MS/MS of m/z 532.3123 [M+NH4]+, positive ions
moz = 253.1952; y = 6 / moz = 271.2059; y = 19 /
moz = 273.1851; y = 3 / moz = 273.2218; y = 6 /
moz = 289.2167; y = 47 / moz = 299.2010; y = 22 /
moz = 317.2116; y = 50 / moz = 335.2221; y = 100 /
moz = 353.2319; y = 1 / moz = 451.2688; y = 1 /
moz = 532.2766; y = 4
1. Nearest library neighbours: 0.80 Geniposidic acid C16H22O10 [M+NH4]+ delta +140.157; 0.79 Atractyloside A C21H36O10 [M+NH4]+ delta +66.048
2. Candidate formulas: C21H39FN10S2 (0.0 ppm), C28H36F6N2 (+0.4 ppm), C26H42O10 (+1.3 ppm), C22H42Cl2F2N6O (+3.8 ppm), C23H39F5N4OS (+3.9 ppm); 94 CHNOPSFCl formulas within 5 ppm
3. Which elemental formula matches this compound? C26H42O10
4. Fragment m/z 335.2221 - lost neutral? C6H15NO6
5. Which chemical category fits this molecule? Fatty acyl glycosides
6. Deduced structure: CC1(CCOC2OC(CO)C(O)C(O)C2O)CCC23OC2(C1)C(O)CC1C(C)(C(=O)O)CCCC13C
7. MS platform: Orbitrap ID-X
8. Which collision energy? 20% (normalized)
